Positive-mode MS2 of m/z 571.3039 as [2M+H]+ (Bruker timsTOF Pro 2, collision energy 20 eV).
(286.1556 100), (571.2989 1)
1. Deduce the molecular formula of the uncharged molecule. C16H19N3O2
2. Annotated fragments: 286.1556 C16H20N3O2+
